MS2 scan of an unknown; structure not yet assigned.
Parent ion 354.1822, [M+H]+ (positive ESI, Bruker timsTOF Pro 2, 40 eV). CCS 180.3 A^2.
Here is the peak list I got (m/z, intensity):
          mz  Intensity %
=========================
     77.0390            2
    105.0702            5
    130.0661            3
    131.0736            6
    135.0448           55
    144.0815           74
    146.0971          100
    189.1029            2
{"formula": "C20H23N3O3", "groups": "tertiary amine, urea, benzene ring", "smiles": "CN1Cc2ccccc2C(NC(=O)N(C)Cc2ccc3c(c2)OCO3)C1"}
